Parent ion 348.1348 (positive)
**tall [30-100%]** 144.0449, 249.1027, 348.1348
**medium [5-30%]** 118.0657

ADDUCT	[M+H]+
FORMULA	C20H17N3O3
FRAGMENTS	249.1027 C16H13N2O+, 144.0449 C9H6NO+, 118.0657 C8H8N+
SMILES	O=C(Nc1ccc(CN2C(=O)CCC2=O)cc1)c1cc2ccccn2c1
INSTRUMENT	Bruker timsTOF Pro 2
COLLISION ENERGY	20 eV
CCS	267.8
